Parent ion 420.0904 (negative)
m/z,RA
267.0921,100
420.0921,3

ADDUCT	[M-H]-
CANDIDATE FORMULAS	C18H20ClN5O3S (+0.3 ppm), C24H20FNOS2 (+1.5 ppm), C14H26F2NO5PS2 (+4.4 ppm); 110 CHNOPSFCl formulas within 5 ppm
FORMULA	C18H20ClN5O3S
FRAGMENTS	267.0921 C11H15N4O2S-
SMILES	NC(=O)C1CCN(C(=O)Cc2csc(NC(=O)Nc3ccc(Cl)cc3)n2)CC1
NAME	1-[2-(2-{[(4-CHLOROPHENYL)CARBAMOYL]AMINO}-1,3-THIAZOL-4-YL)ACETYL]PIPERIDINE-4-CARBOXAMIDE
INSTRUMENT	Orbitrap ID-X
COLLISION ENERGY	15% (normalized)
